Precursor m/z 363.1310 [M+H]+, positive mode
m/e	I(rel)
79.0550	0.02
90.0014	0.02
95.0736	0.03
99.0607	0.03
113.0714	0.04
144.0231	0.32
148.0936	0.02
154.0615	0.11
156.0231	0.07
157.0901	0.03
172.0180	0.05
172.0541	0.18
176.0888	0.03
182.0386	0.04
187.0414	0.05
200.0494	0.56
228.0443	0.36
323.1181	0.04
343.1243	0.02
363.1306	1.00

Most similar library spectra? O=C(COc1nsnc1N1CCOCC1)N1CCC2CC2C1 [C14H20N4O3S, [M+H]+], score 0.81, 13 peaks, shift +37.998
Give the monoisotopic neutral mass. 362.1224
Candidate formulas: C9H15F5N8O2 (-0.2 ppm), C17H22N4OS2 (+0.6 ppm), C14H20F2N4O3S (+3.6 ppm); 104 CHNOPSFCl formulas within 10 ppm
Molecular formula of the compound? C14H20F2N4O3S
Predicted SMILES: O=C(COc1nsnc1N1CCOCC1)NCC1CCCC1(F)F
Which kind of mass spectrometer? Bruker timsTOF Pro 2
CE: 20/40/60 eV combined
